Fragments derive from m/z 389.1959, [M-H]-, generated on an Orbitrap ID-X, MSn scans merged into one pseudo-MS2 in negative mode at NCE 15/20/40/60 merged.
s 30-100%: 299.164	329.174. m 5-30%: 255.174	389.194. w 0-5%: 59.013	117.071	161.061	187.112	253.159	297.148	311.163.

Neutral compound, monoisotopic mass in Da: 390.2042. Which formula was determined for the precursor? C22H29O6-. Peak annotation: 329.174 C20H25O4-, 311.163 C20H23O3-, 299.164 C19H23O3-, 255.174 C18H23O-, 59.013 C2H3O2-. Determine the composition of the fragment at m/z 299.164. C19H23O3-. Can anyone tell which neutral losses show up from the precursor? C2H4O2 (acetic acid) to 329.174. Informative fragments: 59.013 = acetate or sugar cross-ring ion. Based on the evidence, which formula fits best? C22H30O6. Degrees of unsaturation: 8. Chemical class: Prenol lipids / Diterpenoids. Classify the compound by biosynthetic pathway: Terpenoids; Diterpenoids. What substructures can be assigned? carboxylic acid; ester; alcohol; furan. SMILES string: CC(=O)OC1C=C(C(=O)O)C2(CO)CCC(C)C(C)(CCc3ccoc3)C2C1.
